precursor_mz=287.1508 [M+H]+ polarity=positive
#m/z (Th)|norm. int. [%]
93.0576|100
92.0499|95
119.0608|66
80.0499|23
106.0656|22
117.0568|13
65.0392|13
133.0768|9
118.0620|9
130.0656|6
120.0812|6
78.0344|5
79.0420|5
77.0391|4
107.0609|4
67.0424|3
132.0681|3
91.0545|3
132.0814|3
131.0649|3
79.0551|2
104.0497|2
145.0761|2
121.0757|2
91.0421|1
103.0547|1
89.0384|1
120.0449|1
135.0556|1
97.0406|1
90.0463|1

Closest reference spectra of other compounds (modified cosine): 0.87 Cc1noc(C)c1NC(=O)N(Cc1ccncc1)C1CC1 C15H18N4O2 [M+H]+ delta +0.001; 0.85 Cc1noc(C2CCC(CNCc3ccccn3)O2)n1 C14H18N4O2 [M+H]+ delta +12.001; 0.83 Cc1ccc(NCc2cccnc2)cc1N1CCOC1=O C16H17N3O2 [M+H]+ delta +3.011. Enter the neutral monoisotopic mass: 286.1430. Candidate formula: C15H18N4O2. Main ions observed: 133.0768 C8H9N2+, 130.0656 C9H8N+, 119.0608 C7H7N2+, 117.0568 C8H7N+, 93.0576 C6H7N+, 92.0499 C6H6N+, 80.0499 C5H6N+, 78.0344 C5H4N+. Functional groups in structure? urea; pyridine. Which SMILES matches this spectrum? Cc1noc(C)c1NC(=O)N(Cc1cccnc1)C1CC1. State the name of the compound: 1-cyclopropyl-3-(3,5-dimethyl-1,2-oxazol-4-yl)-1-[(pyridin-3-yl)methyl]urea. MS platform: Bruker timsTOF Pro 2. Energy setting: 60 eV. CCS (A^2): 174.9.
